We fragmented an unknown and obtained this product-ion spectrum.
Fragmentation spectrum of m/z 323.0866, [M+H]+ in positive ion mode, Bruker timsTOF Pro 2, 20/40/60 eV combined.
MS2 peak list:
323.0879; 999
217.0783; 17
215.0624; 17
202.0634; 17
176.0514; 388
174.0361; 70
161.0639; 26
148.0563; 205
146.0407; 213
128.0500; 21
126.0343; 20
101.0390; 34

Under [M+H]+, neutral M equals 323.0866 - 1.0073 = 322.0793 Da.
84 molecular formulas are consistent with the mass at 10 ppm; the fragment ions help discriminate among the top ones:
C16H19O3PS +0.2 ppm, 98%
C13H9F3N6O +1.0 ppm, 100%
C15H13ClF2N4 -1.1 ppm, 98%
C15H15FN2O3S +1.8 ppm, 98%
C10H10F4N6O2 -2.5 ppm, 96%
Fragment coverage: C15H15FN2O3S equals C13H9F3N6O. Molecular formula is C15H15FN2O3S (+1.8 ppm, RDBE 9).
Key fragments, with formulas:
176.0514 C10H7FNO+, loss of C5H9NO2S
148.0563 C9H7FN+, loss of C6H9NO3S
146.0407 C9H5FN+, loss of C6H11NO3S
For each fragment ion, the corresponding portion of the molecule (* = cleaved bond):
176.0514 *C(=O)c1cnc2ccc(F)cc2c1
148.0563 *c1cnc2ccc(F)cc2c1
146.0407 *c1cnc2ccc(F)cc2c1
Best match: 4-(6-fluoroquinoline-3-carbonyl)-2-methyl-1lambda6-thiomorpholine-1,1-dione (C15H15FN2O3S), SMILES CC1CN(C(=O)c2cnc3ccc(F)cc3c2)CCS1(=O)=O
